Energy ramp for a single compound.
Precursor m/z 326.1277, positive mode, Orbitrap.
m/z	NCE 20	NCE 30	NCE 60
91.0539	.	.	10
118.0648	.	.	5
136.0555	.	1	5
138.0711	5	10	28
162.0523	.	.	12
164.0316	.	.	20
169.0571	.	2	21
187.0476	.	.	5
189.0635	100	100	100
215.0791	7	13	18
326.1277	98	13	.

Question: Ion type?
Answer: [M+H]+
Question: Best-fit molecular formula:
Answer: C16H15F4N3
Question: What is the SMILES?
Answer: c1cccc(F)c1N1CCN(c2cc(C(F)(F)F)ccn2)CC1
